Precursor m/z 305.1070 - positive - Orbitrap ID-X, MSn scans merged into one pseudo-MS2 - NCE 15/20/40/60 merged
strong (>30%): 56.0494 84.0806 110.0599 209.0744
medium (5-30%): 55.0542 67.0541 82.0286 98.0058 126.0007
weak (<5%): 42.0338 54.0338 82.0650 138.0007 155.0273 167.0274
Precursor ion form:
[M+H]+
Formula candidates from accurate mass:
C14H22ClO3P (+0.7 ppm), C14H16N4O2S (+1.1 ppm), C8H22Cl2N6S (-2.1 ppm), C12H23Cl2FO3 (-3.6 ppm), C19H13FN2O (-4.8 ppm); 26 CHNOPSFCl formulas within 5 ppm
Which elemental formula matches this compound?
C14H16N4O2S
Which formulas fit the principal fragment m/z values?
209.0744 C10H13N2OS+; 126.0007 C5H4NOS+; 110.0599 C6H8NO+; 84.0806 C5H10N+; 56.0494 C3H6N+
Connectivity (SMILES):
O=C(Nc1cccs1)N1CCCC(Oc2cccnn2)C1
